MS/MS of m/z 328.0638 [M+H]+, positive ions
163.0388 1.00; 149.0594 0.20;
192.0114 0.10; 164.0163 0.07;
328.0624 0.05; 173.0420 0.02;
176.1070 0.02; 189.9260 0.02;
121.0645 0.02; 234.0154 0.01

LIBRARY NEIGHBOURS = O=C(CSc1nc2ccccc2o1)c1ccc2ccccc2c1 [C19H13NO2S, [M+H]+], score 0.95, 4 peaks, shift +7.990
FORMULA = C17H13NO4S
FRAGMENTS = 192.0114 C9H6NO2S+, 164.0163 C8H6NOS+, 163.0388 C9H7O3+, 149.0594 C9H9O2+
GROUPS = ketone; thioether; benzene ring
SMILES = c1cc2c(cc1C(=O)CSc1nc3ccccc3o1)OCCO2
INSTRUMENT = Orbitrap ID-X
COLLISION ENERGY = NCE 30
